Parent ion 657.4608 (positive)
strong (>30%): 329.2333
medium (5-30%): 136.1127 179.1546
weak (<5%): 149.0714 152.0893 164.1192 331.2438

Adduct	[2M+H]+
Formula	C19H28N4O
Smiles	CN1CC23CCCCC2(C1)CN(C(=O)c1cc(C2(C)CC2)n[nH]1)C3
Instrument	Bruker timsTOF Pro 2
Collision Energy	60 eV
Ccs	257.2
